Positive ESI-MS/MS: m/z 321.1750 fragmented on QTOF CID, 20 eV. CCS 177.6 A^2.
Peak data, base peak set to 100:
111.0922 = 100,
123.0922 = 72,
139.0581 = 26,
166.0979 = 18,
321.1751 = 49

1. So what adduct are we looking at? [M+H]+
2. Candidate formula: C16H24N4OS
3. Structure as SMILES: N(Cc1c(C)nn(C)c1C)C(=O)NC(C)c1cc(C)sc1C
